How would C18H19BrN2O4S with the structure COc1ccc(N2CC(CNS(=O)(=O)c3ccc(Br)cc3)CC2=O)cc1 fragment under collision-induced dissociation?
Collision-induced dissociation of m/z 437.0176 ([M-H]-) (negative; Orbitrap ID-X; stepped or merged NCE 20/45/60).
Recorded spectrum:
64.970; 2 / 78.918; 47 / 120.045; 14 / 169.960; 10 / 170.944; 2 / 218.911; 22 / 233.922; 100 / 437.017; 50
